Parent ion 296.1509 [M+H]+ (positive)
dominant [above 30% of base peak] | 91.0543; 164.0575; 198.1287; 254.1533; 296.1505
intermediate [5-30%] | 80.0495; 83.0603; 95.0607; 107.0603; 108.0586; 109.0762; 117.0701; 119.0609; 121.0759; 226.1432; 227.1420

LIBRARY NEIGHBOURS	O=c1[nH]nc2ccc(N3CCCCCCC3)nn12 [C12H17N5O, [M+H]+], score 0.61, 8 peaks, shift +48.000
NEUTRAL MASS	295.1433
FORMULA	C16H17N5O
DIAGNOSTIC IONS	91.0543 = benzyl/tropylium
SMILES	O=c1[nH]nc2ccc(N3CCC(c4ccccc4)CC3)nn12
INSTRUMENT	Bruker timsTOF Pro 2
COLLISION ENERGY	40 eV
CCS	175.7
